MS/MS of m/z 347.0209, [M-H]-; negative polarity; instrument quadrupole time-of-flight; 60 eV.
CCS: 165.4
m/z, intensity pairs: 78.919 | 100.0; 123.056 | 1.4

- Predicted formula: C13H15BrF2N2O2
- Inferred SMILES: CC(F)(F)CNC(=O)N1CCOc2cc(Br)ccc2C1
